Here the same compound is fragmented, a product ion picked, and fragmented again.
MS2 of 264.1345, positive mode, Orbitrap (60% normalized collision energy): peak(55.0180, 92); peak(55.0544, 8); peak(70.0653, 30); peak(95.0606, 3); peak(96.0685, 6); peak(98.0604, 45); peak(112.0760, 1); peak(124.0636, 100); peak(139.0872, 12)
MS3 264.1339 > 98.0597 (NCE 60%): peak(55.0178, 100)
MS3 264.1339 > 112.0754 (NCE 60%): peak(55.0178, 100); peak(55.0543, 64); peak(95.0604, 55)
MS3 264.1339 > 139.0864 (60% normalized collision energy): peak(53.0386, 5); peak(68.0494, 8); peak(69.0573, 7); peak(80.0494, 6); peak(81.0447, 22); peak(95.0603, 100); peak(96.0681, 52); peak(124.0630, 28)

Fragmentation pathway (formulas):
C13H18N3O3+ -(C8H10N2O2)-> C5H8NO+
C13H18N3O3+ -(C6H7NO2)-> C7H11N2O+
{"adduct": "[M+H]+", "formula": "C13H17N3O3", "smiles": "COc1ncc(C)cc1NC(=O)C1CCCC(=O)N1"}
